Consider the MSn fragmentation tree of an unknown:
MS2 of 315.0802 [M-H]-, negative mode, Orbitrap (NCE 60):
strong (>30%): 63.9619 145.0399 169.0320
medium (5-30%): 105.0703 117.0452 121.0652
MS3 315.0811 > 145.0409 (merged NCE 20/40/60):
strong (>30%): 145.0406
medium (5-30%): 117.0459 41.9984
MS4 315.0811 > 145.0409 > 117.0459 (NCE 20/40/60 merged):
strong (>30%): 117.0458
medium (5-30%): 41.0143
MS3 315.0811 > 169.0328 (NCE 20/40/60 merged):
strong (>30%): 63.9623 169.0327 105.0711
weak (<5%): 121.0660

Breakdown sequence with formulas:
C16H15N2O3S- -(C8H10O2S)-> C8H5N2O- -(CO)-> C7H5N2-
C16H15N2O3S- -(C8H6N2O)-> C8H9O2S-
1. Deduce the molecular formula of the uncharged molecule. C16H16N2O3S
2. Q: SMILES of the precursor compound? Cc1ccc(S(=O)(=O)N2CC(=O)Nc3ccccc32)cc1C
3. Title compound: 4-[(3,4-dimethylphenyl)sulfonyl]-3,4-dihydro-2(1H)-quinoxalinone
